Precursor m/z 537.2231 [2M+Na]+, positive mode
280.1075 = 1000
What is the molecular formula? C14H15N3O2. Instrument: Bruker timsTOF Pro 2. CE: 20/40/60 eV combined. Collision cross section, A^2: 239.7.
